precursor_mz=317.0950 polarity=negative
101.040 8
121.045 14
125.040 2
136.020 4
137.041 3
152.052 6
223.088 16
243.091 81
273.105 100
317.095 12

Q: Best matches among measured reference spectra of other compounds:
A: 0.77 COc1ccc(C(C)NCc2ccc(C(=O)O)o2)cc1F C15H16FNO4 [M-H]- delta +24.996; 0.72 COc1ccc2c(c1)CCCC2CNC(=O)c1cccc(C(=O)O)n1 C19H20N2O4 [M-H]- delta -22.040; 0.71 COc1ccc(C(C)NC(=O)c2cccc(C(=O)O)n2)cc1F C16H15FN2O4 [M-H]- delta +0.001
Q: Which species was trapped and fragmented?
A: [M-H]-
Q: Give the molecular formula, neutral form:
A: C16H15FN2O4
Q: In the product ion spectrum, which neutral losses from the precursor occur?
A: CO2 (carbon dioxide) to 273.105
Q: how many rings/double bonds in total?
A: 10
Q: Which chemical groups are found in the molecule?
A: carboxylic acid, amide, methoxy, benzene ring, pyridine, aryl fluoride
Q: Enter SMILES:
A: COc1ccc(C(C)NC(=O)c2ccnc(C(=O)O)c2)cc1F
Q: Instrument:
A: Bruker timsTOF Pro 2
Q: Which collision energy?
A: stepped 20/40/60 eV
Q: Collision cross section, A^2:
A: 187.4
